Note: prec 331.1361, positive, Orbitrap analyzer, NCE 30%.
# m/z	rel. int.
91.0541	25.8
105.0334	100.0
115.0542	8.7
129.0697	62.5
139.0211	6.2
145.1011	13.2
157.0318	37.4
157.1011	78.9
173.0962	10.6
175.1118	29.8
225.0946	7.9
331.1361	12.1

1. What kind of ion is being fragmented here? [M+H]+
2. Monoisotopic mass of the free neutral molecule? 330.1290
3. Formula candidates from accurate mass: C19H22O3S (-0.4 ppm), C13H21F3O6 (-0.6 ppm), C14H23ClN4OS (+2.2 ppm); 31 CHNOPSFCl formulas within 5 ppm
4. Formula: C19H22O3S
5. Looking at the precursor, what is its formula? C19H23O3S+
6. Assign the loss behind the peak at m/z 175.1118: C7H8O2S
7. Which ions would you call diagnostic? 105.0334 = benzoyl
8. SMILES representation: Cc1ccc(S(=O)(=O)CCCCCC(=O)c2ccccc2)cc1
